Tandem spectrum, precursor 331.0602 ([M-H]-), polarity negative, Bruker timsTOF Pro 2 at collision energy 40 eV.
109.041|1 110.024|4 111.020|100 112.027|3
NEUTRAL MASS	332.0676
CANDIDATE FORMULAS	C15H13ClN4O3 (-0.4 ppm), C8H9F5N6O3 (+5.6 ppm), C11H21ClO7S (-6.6 ppm); 98 CHNOPSFCl formulas within 10 ppm
FORMULA	C15H13ClN4O3
SMILES	Cc1cc(C(=O)NC(C)c2nc(-c3ccc(Cl)cc3)no2)on1
